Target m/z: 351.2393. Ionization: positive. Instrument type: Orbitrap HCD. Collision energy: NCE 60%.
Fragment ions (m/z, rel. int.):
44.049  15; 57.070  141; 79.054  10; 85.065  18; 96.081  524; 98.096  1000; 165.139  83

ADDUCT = [M+H]+
NEUTRAL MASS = 350.2318
DIAGNOSTIC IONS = 57.070 = butyl cation
FORMULA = C18H30N4O3
GROUPS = amide; alcohol; tertiary amine; piperidine; pyrrolidine
SMILES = o1nc(C)nc1C1CC(O)CN1CC1CCN(C(=O)CC(C)C)CC1
